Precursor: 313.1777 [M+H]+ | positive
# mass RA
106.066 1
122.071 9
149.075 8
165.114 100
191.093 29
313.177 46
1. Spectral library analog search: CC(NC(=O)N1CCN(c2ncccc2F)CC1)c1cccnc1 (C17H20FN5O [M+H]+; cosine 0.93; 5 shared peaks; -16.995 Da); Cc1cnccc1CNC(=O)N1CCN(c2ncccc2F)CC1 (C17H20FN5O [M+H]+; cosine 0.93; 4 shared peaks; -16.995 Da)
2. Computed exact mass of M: 312.1699
3. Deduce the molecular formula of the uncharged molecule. C16H20N6O
4. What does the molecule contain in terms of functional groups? urea; pyridine; piperazine; pyrimidine
5. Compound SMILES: O=C(NCCc1cccnc1)N1CCN(c2ncccn2)CC1
6. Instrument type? Bruker timsTOF Pro 2
7. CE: 20 eV
8. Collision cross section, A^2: 164.0
